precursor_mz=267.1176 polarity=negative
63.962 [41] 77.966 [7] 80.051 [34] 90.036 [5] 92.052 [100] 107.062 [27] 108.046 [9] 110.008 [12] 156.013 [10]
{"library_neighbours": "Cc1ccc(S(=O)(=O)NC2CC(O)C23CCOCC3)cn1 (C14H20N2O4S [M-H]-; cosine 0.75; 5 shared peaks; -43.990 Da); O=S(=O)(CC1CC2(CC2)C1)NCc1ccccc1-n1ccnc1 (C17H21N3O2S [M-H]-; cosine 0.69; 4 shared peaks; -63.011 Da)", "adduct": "[M-H]-", "formula": "C13H20N2O2S", "fragments": "92.052 C6H6N-; 80.051 C5H6N-; 63.962 O2S-", "smiles": "CCC1CCCC1NS(=O)(=O)c1ccc(C)nc1", "instrument": "Bruker timsTOF Pro 2", "collision_energy": "60 eV", "ccs": "162.7"}
